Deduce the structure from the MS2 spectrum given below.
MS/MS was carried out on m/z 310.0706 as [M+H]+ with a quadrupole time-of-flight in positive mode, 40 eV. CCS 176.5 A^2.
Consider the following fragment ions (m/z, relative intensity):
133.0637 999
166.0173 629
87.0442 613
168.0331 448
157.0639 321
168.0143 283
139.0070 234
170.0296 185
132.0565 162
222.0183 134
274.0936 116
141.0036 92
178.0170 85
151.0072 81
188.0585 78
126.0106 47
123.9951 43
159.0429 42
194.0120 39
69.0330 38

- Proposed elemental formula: C12H12ClN5O3
- Structure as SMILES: O=C(Nc1cc(-n2cnnn2)ccc1Cl)C1COCCO1
- Which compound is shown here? N-[2-chloro-5-(1H-1,2,3,4-tetrazol-1-yl)phenyl]-1,4-dioxane-2-carboxamide
